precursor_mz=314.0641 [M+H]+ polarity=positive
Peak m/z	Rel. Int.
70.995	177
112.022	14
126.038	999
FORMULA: C12H15N3O3S2
FRAGMENTS: 126.038 C6H8NS+
SMILES: S(=O)(=O)(Cc1csc(CC)n1)Cc1noc(C2CC2)n1
INSTRUMENT: Bruker timsTOF Pro 2
COLLISION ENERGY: 40 eV
